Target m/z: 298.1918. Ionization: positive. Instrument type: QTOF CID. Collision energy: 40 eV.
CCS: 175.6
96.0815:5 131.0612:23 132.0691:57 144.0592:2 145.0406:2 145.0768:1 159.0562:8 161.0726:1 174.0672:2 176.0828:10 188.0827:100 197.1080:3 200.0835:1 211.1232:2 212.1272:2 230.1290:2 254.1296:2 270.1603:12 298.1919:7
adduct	[M+H]+
candidate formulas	C10H25ClFN7 (+0.4 ppm), C18H23N3O (+1.4 ppm), C8H21F2N9O (+2.7 ppm), C11H20FN9 (+6.6 ppm), C11H28N3O4P (+9.4 ppm); 16 CHNOPSFCl formulas within 10 ppm
formula	C18H23N3O
smiles	CC(C)C1N(C(=O)c2cccc3ncn(C)c23)CC12CCC2
